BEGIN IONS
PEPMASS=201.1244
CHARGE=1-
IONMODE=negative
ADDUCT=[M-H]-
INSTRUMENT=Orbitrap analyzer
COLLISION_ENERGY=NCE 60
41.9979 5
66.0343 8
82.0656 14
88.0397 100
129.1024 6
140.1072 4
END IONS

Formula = C9H18N2O3
Name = L-Leucyl-L-alanine
Smiles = CC(C)CC(N)C(=O)NC(C)C(=O)O
